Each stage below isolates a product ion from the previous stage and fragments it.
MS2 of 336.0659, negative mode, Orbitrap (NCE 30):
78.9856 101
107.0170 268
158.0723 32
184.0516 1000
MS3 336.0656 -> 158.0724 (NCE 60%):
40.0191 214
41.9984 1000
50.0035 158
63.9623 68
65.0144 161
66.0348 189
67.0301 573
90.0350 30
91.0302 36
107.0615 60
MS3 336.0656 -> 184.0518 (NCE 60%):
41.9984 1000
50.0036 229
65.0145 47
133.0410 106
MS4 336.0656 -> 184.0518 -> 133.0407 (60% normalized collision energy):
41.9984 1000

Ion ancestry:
C14H14N3O5S- -(C5H6O5S)-> C9H8N3-
C14H14N3O5S- -(C4H8O4S)-> C10H6N3O- -(C3HN)-> C7H5N2O-
Determine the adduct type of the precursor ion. [M-H]-. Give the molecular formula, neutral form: C14H15N3O5S. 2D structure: CC(C(=O)Nc1cccc(-n2ccc(C(=O)O)n2)c1)S(C)(=O)=O. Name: 1-[3-(2-methanesulfonylpropanamido)phenyl]-1H-pyrazole-3-carboxylic acid.
